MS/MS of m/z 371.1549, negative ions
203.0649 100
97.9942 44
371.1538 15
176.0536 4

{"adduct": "[M-H]-", "formula": "C19H24N4O2S", "fragments": "203.0649 C11H11N2S-; 176.0536 C10H10NS-; 97.9942 C3H2N2S-", "groups": "amide; tertiary amine; benzene ring; pyrrolidine; thiazole", "smiles": "CNC(=O)C1CCCN1CC(=O)Nc1ncc(Cc2cccc(C)c2)s1", "instrument": "Bruker timsTOF Pro 2", "collision_energy": "20/40/60 eV combined", "ccs": "201.0"}
